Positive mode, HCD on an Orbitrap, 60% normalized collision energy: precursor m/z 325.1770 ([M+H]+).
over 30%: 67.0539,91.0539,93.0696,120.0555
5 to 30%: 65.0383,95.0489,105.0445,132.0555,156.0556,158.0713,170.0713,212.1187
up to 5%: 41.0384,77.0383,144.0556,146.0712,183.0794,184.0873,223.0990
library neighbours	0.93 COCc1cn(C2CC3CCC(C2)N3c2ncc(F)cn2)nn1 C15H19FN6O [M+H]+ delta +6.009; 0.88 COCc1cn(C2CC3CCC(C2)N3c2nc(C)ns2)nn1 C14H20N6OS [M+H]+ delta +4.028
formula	C17H20N6O
groups	methoxy, nitrile, pyridine, piperidine, pyrrolidine
smiles	COCc1cn(C2CC3CCC(C2)N3c2ncccc2C#N)nn1
